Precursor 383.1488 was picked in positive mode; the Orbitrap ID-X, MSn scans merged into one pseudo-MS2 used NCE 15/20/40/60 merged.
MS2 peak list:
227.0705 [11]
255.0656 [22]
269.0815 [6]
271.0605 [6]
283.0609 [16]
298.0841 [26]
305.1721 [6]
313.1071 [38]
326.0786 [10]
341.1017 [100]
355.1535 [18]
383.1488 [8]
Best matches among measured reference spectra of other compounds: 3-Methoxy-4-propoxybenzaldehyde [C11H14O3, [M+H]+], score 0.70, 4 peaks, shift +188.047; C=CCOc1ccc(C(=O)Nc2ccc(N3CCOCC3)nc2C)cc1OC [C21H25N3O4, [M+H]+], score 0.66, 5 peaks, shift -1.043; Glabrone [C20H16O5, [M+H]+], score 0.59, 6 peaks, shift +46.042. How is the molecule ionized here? [M+H-H2O]+. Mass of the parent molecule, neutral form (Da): 400.1522. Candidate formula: C22H24O7. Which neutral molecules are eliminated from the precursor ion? CO (carbon monoxide) to 355.1535. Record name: Heteroclitin G. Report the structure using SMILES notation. COC1=C(OC)C(=O)C23C(=C1)CC(C)C2(C)C(O)c1cc2c(c(OC)c13)OCO2.
